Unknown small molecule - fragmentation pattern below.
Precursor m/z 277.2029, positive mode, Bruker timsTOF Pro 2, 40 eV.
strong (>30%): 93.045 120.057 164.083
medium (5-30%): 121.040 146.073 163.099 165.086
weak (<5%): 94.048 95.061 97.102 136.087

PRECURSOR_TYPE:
[M+H]+
Give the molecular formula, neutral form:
C15H24N4O
Contained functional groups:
amide; secondary amine; pyrimidine
Suggested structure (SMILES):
Cc1nccc(C(=O)NCCNC2CCCCCC2)n1
